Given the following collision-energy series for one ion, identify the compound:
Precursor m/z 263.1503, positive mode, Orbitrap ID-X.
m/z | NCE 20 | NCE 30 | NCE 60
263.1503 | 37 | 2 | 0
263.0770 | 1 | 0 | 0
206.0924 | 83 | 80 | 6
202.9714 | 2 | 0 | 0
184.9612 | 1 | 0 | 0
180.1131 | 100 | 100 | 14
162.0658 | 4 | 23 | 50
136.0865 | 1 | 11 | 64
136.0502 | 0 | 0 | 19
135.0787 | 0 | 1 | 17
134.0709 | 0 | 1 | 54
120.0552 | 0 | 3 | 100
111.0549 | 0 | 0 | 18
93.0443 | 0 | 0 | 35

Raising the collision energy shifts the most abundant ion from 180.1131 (C9H14N3O+) to 120.0552 (C6H6N3+).
ADDUCT	[M+H]+
FRAGMENTS	206.0924 C10H12N3O2+; 180.1131 C9H14N3O+; 162.0658 C8H8N3O+; 136.0865 C7H10N3+; 136.0502 C6H6N3O+; 135.0787 C7H9N3+; 134.0709 C7H8N3+; 120.0552 C6H6N3+
FORMULA	C13H18N4O2
NAME	3-cyclopropyl-1-[2-(morpholin-4-yl)pyridin-3-yl]urea
SMILES	C1COCCN1c1ncccc1NC(=O)NC1CC1
